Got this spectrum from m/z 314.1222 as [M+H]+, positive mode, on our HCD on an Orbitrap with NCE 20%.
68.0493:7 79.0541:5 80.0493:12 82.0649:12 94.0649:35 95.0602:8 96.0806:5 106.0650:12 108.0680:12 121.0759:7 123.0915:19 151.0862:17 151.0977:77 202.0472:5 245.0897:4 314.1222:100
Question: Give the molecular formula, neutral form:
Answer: C13H14F3N5O
Question: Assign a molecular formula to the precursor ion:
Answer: C13H15F3N5O+
Question: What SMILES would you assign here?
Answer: FC(F)(F)c1cccc(OC2CN(CCn3ccnn3)C2)n1
